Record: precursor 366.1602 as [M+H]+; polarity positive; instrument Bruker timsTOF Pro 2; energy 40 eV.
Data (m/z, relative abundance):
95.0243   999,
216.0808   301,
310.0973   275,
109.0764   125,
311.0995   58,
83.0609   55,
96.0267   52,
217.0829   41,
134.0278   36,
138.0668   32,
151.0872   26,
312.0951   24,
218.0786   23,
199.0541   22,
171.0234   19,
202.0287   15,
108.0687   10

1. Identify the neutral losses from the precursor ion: C4H8 (butene) to 310.0973
2. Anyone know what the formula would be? C16H23N5O3S
3. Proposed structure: Cn1cc(C2CS(=O)(=O)CCN2C(=O)c2cnn(C(C)(C)C)c2)cn1
4. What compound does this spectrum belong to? 4-(1-tert-butyl-1H-pyrazole-4-carbonyl)-3-(1-methyl-1H-pyrazol-4-yl)-1lambda6-thiomorpholine-1,1-dione
